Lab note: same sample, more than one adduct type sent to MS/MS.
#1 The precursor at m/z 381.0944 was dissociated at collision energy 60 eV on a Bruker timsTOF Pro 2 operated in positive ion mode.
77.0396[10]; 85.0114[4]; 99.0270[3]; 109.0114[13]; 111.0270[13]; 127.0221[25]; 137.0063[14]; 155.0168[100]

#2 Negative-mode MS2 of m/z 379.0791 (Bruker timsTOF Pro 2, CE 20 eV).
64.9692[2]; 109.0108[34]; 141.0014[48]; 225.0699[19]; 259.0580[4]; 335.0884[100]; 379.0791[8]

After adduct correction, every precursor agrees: 380.0871 from 381.0944 as [M+H]+, 380.0864 from 379.0791 as [M-H]-.
Question: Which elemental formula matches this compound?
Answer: C17H20N2O4S2
Question: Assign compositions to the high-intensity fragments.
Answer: from the [M-H]- precursor, 335.0884 C16H19N2O2S2-; 259.0580 C10H15N2O2S2-; 225.0699 C10H13N2O2S-; 141.0014 C6H5O2S-; 109.0108 C6H5S-
Question: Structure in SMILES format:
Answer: Cc1sc(C(=O)O)cc1CN1CCN(S(=O)(=O)c2ccccc2)CC1
Question: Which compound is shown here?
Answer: 4-{[4-(benzenesulfonyl)piperazin-1-yl]methyl}-5-methylthiophene-2-carboxylic acid
